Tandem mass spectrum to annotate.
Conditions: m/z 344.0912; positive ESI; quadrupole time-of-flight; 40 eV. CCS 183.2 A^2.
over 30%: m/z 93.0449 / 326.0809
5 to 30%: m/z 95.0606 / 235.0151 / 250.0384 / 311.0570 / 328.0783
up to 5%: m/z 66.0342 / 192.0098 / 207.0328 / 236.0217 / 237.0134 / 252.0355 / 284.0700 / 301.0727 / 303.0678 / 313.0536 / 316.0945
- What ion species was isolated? [M+H]+
- Formula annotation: C16H14ClN5O2
- Substance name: N-[3-(5-chloro-2-methoxyphenyl)-1H-pyrazol-5-yl]-2-methylpyrimidine-4-carboxamide
- Which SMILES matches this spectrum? COc1ccc(Cl)cc1-c1cc(NC(=O)c2ccnc(C)n2)[nH]n1
